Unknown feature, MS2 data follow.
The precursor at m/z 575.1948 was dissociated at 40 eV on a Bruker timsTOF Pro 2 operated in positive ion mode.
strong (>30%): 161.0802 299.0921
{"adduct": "[2M+Na]+", "formula": "C13H13FN4O2", "groups": "amide; phenol; benzene ring; aryl fluoride", "smiles": "O=C(Nc1nnc2n1CCCC2)c1c(O)cccc1F", "name": "2-fluoro-6-hydroxy-N-{5H,6H,7H,8H-[1,2,4]triazolo[4,3-a]pyridin-3-yl}benzamide"}
